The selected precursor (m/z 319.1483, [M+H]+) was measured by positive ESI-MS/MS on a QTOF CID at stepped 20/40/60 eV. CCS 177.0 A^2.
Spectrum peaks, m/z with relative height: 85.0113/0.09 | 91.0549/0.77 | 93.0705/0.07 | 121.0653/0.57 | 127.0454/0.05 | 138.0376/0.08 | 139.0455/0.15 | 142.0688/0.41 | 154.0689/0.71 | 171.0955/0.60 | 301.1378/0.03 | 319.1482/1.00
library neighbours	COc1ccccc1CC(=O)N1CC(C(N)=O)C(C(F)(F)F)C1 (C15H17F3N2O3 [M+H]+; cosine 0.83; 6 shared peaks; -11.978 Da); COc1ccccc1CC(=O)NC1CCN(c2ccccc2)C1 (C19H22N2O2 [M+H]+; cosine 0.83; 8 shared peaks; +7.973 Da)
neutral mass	318.1402
formula	C17H22N2O2S
fragments	171.0955 C8H15N2S+; 154.0689 C8H12NS+; 142.0688 C7H12NS+; 121.0653 C8H9O+; 91.0549 C7H7+
diagnostic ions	91.0549 = benzyl/tropylium
rdbe	8
smiles	COc1ccccc1CC(=O)NCCc1csc(C(C)C)n1
